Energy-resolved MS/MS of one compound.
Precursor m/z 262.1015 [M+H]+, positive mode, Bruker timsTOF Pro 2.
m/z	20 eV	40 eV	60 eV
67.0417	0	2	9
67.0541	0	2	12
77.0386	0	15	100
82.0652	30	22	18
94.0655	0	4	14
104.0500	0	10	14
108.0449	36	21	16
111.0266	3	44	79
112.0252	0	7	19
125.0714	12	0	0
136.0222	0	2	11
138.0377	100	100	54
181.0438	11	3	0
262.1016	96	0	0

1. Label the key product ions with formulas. 181.0438 C8H9N2OS+, 138.0377 C7H8NS+, 136.0222 C7H6NS+, 125.0714 C6H9N2O+, 111.0266 C6H7S+, 108.0449 C6H6NO+, 82.0652 C5H8N+
2. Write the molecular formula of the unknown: C13H15N3OS
3. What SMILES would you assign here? c1(C(=O)NC2CCc3ncsc3C2)c[nH]cc1C
